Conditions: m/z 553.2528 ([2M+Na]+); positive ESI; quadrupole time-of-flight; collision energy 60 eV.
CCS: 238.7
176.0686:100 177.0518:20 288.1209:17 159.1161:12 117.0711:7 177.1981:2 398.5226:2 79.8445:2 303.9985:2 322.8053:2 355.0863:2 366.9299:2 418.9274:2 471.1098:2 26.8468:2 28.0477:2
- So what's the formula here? C14H19NO4
- Assigned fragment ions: 288.1209 C14H19NNaO4+; 176.0686 C8H11NNaO2+
- SMILES: C(C)c1cc(C)c(C(=O)NC(C)(C(=O)O)C2CC2)o1
